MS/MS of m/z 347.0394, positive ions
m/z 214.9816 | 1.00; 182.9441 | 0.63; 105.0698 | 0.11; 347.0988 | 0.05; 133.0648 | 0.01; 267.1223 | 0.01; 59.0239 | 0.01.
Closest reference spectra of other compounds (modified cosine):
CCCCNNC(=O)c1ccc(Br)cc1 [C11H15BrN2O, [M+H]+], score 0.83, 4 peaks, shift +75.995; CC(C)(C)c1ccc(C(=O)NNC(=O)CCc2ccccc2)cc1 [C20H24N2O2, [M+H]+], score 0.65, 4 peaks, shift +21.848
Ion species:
[M+H]+
What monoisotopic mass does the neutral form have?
346.0317
So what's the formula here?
C16H15BrN2O2
For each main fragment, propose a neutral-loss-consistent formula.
214.9816 C7H8BrN2O+, 182.9441 C7H4BrO+, 105.0698 C8H9+
RDBE:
10
2D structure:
O=C(CCc1ccccc1)NNC(=O)c1ccccc1Br
Instrument:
Orbitrap ID-X
CE:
NCE 20%
